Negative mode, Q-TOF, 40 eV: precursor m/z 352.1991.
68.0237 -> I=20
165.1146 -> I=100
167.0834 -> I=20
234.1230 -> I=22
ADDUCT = [M+HCOO]-
NEUTRAL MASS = 307.2008
CANDIDATE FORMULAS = C15H25N5O2 (+0.2 ppm), C10H26ClN9 (+3.0 ppm), C14H30ClN3O2 (-5.7 ppm); 9 CHNOPSFCl formulas within 10 ppm
FORMULA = C15H25N5O2
PRECURSOR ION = C16H26N5O4-
NAME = 2-[cyclopropyl(ethyl)amino]-1-{3-hydroxy-3-[(1H-1,2,3-triazol-1-yl)methyl]piperidin-1-yl}ethan-1-one
SMILES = O=C(CN(CC)C1CC1)N1CCCC(O)(Cn2ccnn2)C1
